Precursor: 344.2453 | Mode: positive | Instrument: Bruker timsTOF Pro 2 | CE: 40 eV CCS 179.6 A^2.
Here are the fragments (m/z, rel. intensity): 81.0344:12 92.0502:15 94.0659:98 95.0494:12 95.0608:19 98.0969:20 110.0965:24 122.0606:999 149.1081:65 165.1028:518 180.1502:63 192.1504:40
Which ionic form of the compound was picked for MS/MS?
[M+H]+
Suggest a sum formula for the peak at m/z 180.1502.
C10H18N3+
Formula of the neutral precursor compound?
C19H29N5O
Double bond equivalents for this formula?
8
What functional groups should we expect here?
tertiary amine; pyridine; piperidine; pyrazole
Structure, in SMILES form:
Cc1ccc(O)c(CN(C)CC2CCCN(C)C2c2ccnn2C)n1
